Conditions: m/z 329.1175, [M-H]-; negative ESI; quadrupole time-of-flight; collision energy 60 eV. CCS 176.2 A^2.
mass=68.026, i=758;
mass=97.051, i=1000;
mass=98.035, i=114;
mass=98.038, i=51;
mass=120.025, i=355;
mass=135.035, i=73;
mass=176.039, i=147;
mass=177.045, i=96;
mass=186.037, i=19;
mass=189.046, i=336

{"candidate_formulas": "C14H19F5O3 (-2.0 ppm), C15H15FN6O2 (+2.2 ppm), C16H24FO2PS (+8.8 ppm); 65 CHNOPSFCl formulas within 10 ppm", "formula": "C15H15FN6O2", "fragments": "135.035 C7H4FN2-; 97.051 C3H5N4-; 68.026 C2H2N3-", "rdbe": "11", "smiles": "O=C(CCCc1nc(-c2ccc(F)cc2)no1)NCc1c[nH]nn1"}
